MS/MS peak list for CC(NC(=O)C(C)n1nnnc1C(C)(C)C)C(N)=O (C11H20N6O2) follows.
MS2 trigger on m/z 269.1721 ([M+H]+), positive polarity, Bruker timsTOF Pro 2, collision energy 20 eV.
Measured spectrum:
{(98.0605, 28),(112.0875, 19),(115.0870, 7),(125.1077, 20),(140.0822, 50),(143.0819, 59),(168.0774, 13),(168.1499, 62),(196.1450, 14),(224.1502, 100),(252.1457, 21),(269.1729, 12)}
CCS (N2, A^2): 162.0
